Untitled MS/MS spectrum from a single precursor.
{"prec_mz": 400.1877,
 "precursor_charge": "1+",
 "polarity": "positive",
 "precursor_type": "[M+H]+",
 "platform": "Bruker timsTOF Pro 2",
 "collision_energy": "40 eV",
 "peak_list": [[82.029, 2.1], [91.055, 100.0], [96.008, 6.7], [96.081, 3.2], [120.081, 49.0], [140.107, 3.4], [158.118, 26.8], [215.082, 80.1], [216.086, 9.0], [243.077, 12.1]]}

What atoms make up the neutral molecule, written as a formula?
C21H25N3O5
What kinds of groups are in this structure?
carboxylic acid; amide; benzene ring; piperidine; pyrimidine
Compound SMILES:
O=C(O)CCC1CCCN(C(=O)Cn2c(=O)ccn(Cc3ccccc3)c2=O)C1
Library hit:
3-{1-[2-(3-benzyl-2,6-dioxo-1,2,3,6-tetrahydropyrimidin-1-yl)acetyl]piperidin-3-yl}propanoic acid
